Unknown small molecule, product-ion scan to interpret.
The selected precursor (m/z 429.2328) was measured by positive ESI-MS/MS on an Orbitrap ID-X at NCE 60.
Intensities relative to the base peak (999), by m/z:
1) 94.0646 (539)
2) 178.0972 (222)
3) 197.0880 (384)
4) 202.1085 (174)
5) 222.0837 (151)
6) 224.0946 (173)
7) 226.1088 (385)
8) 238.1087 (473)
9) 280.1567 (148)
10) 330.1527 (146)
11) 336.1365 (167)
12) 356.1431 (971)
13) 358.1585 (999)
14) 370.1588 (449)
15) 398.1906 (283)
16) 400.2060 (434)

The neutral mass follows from [M+H]+ as 429.2328 - 1.0073 = 428.2255 Da.
48 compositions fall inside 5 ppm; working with C21H26F2N8 (+1.6 ppm; RDBE 12).
Diagnostic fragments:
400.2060 C20H24F2N7+, loss of CH3N
370.1588 C18H18F2N7+, loss of C3H9N
358.1585 C17H18F2N7+, loss of C4H9N
356.1431 C17H16F2N7+, loss of C4H11N
238.1087 C13H12N5+, loss of C8H15F2N3
Class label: Organoheterocyclic compounds > Pyrazolopyridines
These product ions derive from CC(C)n1ncc2cnc(Nc3cc(C4CCNC4)nc(N4CCC(F)(F)C4)n3)cc21, molecular formula C21H26F2N8.
